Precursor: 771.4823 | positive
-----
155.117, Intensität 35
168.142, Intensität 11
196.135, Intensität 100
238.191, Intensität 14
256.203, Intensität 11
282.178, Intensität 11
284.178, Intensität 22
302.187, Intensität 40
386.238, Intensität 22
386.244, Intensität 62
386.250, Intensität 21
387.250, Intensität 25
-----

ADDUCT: [2M+H]+
FORMULA: C22H31N3O3
SMILES: CC(C)(C)C(=O)N1CCCC(C(=O)N2CCNC(=O)CC2c2ccccc2)C1
INSTRUMENT: Bruker timsTOF Pro 2
COLLISION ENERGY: 60 eV
CCS: 273.4
